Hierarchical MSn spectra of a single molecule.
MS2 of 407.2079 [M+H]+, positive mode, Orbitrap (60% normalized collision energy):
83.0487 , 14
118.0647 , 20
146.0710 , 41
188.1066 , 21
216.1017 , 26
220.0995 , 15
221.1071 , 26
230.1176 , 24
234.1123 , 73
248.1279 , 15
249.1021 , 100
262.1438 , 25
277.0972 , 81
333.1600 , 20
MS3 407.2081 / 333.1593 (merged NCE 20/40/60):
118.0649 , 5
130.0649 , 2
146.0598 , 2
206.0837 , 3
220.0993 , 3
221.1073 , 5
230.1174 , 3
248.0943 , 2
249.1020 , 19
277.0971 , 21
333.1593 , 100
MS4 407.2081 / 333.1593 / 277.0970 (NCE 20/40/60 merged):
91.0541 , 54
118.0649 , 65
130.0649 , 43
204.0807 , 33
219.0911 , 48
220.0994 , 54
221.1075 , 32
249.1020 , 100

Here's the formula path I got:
C23H27N4O3+, minus C2H6N2O gives C21H21N2O2+, minus C4H8 gives C17H13N2O2+
{"formula": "C23H26N4O3", "smiles": "c1cccc(-n2cc(C3C(C(=O)OCC)=C(C)NC4=C3C(=O)CC(C)(C)C4)nn2)c1"}
